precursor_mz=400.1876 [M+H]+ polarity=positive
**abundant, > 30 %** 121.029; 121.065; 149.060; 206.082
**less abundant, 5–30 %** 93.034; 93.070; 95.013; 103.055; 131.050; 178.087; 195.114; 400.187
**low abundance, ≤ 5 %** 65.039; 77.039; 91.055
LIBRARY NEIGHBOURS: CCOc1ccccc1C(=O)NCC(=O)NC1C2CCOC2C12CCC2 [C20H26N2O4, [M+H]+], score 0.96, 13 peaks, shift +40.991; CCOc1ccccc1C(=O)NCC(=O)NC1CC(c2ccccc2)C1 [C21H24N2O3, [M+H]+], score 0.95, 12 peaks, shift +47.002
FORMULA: C21H25N3O5
FRAGMENTS: 206.082 C11H12NO3+, 195.114 C10H15N2O2+, 178.087 C10H12NO2+, 149.060 C9H9O2+, 131.050 C9H7O+, 121.065 C8H9O+, 121.029 C7H5O2+, 93.034 C6H5O+
SMILES: c1(C(=O)N2CCC(NC(=O)CNC(=O)c3ccccc3OCC)CC2)ccco1
INSTRUMENT: Bruker timsTOF Pro 2
COLLISION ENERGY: 20/40/60 eV combined
CCS: 192.6
